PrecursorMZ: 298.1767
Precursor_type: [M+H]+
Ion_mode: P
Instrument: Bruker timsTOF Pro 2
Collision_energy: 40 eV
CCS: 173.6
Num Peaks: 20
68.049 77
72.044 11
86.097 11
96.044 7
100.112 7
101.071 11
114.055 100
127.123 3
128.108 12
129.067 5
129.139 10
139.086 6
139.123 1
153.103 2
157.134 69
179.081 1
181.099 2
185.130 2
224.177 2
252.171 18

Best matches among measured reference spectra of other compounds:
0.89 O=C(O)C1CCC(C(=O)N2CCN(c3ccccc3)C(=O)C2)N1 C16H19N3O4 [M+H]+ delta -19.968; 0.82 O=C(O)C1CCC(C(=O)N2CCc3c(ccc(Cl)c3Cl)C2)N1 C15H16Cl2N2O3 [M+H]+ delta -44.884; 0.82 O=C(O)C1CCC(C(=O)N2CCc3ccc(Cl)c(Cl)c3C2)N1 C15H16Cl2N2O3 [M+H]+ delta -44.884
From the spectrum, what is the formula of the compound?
C14H23N3O4
Assign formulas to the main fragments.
157.134 C8H17N2O+, 114.055 C5H8NO2+, 68.049 C4H6N+
Name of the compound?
(2S,5R)-5-[4-(2-methylpropyl)-3-oxopiperazine-1-carbonyl]pyrrolidine-2-carboxylic acid
Report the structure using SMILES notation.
CC(C)CN1CCN(C(=O)C2CCC(C(=O)O)N2)CC1=O
